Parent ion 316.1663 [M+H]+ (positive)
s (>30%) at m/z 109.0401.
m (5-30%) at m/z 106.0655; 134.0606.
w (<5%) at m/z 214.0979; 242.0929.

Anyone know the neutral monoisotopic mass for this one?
315.1583
Deduce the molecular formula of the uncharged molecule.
C17H21N3O3
Product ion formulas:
242.0929 C13H12N3O2+; 134.0606 C8H8NO+; 109.0401 C5H5N2O+; 106.0655 C7H8N+
Can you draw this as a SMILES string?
Cc1ccc(NC(=O)c2cc(C)n(C(C)(C)C)n2)cc1C(=O)O
Instrument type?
Bruker timsTOF Pro 2
CE:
40 eV
CCS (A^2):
182.5
